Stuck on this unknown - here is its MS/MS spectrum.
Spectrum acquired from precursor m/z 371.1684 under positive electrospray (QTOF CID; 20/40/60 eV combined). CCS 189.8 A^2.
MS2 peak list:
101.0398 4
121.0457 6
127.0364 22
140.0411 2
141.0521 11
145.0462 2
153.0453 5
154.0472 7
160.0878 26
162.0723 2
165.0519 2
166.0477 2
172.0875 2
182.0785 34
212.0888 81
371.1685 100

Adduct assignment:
[M+H]+
What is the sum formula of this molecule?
C20H20F2N4O
Any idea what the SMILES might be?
Cn1c(CN2CCOC(c3ccc(F)cc3F)C2)nnc1-c1ccccc1
